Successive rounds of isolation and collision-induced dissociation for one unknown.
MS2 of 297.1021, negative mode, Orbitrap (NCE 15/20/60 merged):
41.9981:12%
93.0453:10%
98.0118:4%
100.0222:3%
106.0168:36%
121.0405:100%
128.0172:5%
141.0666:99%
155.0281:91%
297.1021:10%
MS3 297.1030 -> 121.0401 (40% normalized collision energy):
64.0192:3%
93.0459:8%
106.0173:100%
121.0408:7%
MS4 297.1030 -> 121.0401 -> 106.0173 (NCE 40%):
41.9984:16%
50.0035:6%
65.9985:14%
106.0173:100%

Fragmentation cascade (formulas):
C12H17N4O3S- -(C6H12N2O2S)-> C6H5N2O- -(CH3)-> C5H2N2O-
1. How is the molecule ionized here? [M-H]-
2. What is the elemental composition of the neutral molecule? C12H18N4O3S
3. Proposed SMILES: CNC(=O)c1ccsc1NC(=O)NC(C(N)=O)C(C)C
